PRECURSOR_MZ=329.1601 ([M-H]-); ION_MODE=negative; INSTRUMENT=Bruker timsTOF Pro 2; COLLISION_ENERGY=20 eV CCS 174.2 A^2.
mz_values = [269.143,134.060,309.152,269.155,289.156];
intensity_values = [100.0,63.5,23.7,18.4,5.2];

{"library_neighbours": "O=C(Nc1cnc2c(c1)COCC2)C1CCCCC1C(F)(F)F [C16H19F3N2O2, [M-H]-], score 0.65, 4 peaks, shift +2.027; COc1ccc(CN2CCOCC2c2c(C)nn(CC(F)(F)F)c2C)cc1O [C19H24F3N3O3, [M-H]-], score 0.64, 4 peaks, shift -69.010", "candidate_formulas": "C10H27FN6OS2 (+0.6 ppm), C15H21F3N4O (+1.9 ppm), C17H27FO3S (+2.7 ppm), C11H28FN4O2PS (+5.8 ppm), C17H24F2O4 (+9.4 ppm); 41 CHNOPSFCl formulas within 10 ppm", "formula": "C15H21F3N4O", "groups": "amide; trifluoromethyl", "smiles": "O=C(NCCc1nnc2n1CCC2)C1CCCCC1C(F)(F)F"}
